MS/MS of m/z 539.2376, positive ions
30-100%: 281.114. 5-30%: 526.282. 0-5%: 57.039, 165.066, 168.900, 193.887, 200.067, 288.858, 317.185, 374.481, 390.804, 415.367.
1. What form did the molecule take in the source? [2M+Na]+
2. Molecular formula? C12H14N6O
3. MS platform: Bruker timsTOF Pro 2
4. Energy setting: stepped 20/40/60 eV
5. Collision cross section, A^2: 217.0
